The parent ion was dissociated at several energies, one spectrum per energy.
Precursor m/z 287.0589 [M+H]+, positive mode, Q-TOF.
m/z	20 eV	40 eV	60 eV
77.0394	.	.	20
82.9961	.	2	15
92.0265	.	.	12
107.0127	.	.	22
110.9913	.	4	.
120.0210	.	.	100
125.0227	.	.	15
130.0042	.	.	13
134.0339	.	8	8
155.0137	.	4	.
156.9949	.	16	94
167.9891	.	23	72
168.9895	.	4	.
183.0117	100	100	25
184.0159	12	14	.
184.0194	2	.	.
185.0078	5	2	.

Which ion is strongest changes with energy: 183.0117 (C8H7O3S+) at the low end, 120.0210 (C7H4O2+) at the high end.
{"fragments": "183.0117 C8H7O3S+; 167.9891 C7H4O3S+; 156.9949 C6H5O3S+; 120.0210 C7H4O2+; 107.0127 C6H3O2+; 92.0265 C6H4O+; 77.0394 C6H5+", "formula": "C12H14O6S", "smiles": "c1cc(S(=O)(=O)CCC(=O)OC)cc2c1OCCO2"}
